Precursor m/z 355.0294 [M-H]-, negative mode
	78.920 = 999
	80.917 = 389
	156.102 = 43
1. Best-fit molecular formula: C14H17BrN2O4
2. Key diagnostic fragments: 78.920 = bromide
3. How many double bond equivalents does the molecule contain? 7
4. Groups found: carboxylic acid; amide; pyridine; piperidine; aryl bromide
5. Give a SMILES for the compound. O=C(O)CCC1CCCN(C(=O)c2c[nH]c(=O)c(Br)c2)C1
6. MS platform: Bruker timsTOF Pro 2
7. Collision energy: 60 eV
8. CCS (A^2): 171.3
